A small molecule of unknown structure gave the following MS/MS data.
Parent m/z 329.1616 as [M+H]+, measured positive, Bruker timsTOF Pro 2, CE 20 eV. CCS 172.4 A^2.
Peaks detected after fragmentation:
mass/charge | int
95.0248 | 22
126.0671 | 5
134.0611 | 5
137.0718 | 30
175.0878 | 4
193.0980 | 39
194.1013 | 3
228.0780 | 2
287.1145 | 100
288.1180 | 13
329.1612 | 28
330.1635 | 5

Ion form [M+H]+; neutral M computed as 329.1616 - 1.0073 = 328.1543.
Considering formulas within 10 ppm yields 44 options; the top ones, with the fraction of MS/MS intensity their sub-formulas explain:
C17H20N4O3 +2.4 ppm, 91%
C12H21ClN8O +5.0 ppm, 92%
C11H21N8O2P +5.5 ppm, 92%
C10H17FN10O2 +7.1 ppm, 92%
Rather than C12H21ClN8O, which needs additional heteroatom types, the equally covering C17H20N4O3 is selected (+2.4 ppm, RDBE 10).
Breaking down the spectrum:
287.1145 C14H15N4O3+, loss of propene (C3H6)
193.0980 C10H13N2O2+, loss of C7H8N2O
175.0878 C10H11N2O+, loss of C7H10N2O2
137.0718 C7H9N2O+, loss of C10H12N2O2
134.0611 C8H8NO+, loss of C9H13N3O2
95.0248 C4H3N2O+, loss of C13H18N2O2
Substructure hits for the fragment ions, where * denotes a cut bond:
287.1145 *n1nccc1C(=O)N1CC(C(=O)NC)Oc2ccccc21
193.0980 *N1CC(C(=O)NC)Oc2ccccc21
137.0718 *C(=O)c1ccnn1C(C)C
134.0611 *C1CN(*)c2ccccc2O1
Taken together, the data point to CNC(=O)C1CN(C(=O)c2ccnn2C(C)C)c2ccccc2O1 (C17H20N4O3).
